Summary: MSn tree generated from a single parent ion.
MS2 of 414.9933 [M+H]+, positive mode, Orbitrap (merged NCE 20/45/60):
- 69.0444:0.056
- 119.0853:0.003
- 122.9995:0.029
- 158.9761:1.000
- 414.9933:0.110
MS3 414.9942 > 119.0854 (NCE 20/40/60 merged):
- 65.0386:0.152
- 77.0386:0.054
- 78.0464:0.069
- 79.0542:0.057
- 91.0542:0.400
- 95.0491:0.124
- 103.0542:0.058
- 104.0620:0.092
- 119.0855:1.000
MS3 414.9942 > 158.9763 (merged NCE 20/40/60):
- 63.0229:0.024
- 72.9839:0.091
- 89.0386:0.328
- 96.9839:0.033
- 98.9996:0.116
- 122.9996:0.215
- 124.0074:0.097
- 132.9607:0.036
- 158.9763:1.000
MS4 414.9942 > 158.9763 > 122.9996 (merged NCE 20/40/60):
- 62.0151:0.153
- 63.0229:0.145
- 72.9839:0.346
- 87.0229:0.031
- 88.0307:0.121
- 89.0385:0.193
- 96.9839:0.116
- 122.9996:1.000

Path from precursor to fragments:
C18H15Cl4N2O+ -(C11H10Cl2N2O)-> C7H5Cl2+ -(ClH)-> C7H4Cl+
Proposed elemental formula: C18H14Cl4N2O
To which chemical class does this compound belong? Benzenoids > Benzene and substituted derivatives > Benzylethers
Can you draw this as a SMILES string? Clc1ccc(COC(Cn2ccnc2)c2ccc(Cl)cc2Cl)c(Cl)c1
Identity: Miconazole
